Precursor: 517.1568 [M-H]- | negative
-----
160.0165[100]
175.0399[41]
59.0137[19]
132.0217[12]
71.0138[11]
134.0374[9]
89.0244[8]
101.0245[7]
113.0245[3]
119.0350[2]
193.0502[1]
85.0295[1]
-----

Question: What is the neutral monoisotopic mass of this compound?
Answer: 518.1636
Question: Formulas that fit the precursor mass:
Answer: C22H30O14 (+1.0 ppm), C18H26ClF2N10O2P (+1.2 ppm), C12H28ClF4N10O4P (-3.2 ppm), C18H35ClF3O9P (-3.6 ppm), C31H28ClFO4 (-3.7 ppm); 246 CHNOPSFCl formulas within 5 ppm
Question: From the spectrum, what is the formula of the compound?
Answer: C22H30O14
Question: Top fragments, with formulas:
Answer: 175.0399 C10H7O3-, 160.0165 C9H4O3-, 134.0374 C8H6O2-, 132.0217 C8H4O2-, 101.0245 C4H5O3-, 89.0244 C3H5O3-, 71.0138 C3H3O2-, 59.0137 C2H3O2-
Question: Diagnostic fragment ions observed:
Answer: 113.0245 = hexuronic-acid or hexose ring fragment; 59.0137 = acetate or sugar cross-ring ion
Question: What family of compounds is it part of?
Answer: Hydroxycinnamic acids and derivatives
Question: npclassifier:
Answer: Shikimates and Phenylpropanoids > Phenylpropanoids (C6-C3)
Question: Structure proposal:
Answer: O1C(CO)C(O)C(O)C(O)C1OC1(CO)OC(CO)C(O)C1OC(=O)C=Cc1ccc(O)c(OC)c1
Question: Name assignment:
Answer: Sibiricose A5
Question: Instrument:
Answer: Orbitrap ID-X
Question: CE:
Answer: 60% (normalized)
